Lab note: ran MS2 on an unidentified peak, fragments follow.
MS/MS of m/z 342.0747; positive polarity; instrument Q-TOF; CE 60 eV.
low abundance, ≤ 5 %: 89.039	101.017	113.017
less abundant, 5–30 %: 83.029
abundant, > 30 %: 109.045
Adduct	[M+H]+
Precursor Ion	C14H17FN3O2S2+
Fragments	109.045 C7H6F+; 101.017 C3H5N2S+
Formula	C14H16FN3O2S2
Rdbe	8
Smiles	O=S(=O)(Cc1ccc(F)cc1)N1CCN(c2nccs2)CC1
